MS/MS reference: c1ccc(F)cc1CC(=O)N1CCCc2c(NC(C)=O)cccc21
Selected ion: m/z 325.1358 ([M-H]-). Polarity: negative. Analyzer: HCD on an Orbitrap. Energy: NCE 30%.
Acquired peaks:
strong (>30%): 189.1038
medium (5-30%): 109.0461 135.0254 147.0932 173.0725 215.0833 325.1371
weak (<5%): 81.0457 151.0568 171.0932
